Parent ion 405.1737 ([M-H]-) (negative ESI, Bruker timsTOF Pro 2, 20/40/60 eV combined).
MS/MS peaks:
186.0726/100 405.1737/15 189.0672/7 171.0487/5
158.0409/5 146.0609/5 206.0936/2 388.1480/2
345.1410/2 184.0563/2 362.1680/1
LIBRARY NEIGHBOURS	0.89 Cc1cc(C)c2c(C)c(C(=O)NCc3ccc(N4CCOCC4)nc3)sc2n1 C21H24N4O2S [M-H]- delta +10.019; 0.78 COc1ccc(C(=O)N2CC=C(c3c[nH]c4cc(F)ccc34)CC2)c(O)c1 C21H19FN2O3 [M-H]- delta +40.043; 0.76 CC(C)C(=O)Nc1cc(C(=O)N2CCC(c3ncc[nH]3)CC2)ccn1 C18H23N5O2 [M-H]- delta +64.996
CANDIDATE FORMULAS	C14H26N6O8 (-0.6 ppm), C23H23FN4O2 (+1.2 ppm), C22H28ClFN2O2 (-3.3 ppm), C11H32ClN8O2PS (+3.6 ppm); 127 CHNOPSFCl formulas within 10 ppm
FORMULA	C23H23FN4O2
FRAGMENTS	189.0672 C10H9N2O2-, 186.0726 C12H9FN-, 171.0487 C11H6FN-
SMILES	NC(=O)NC(CC(=O)N1CC=C(c2c[nH]c3cc(F)ccc23)CC1)c1ccccc1
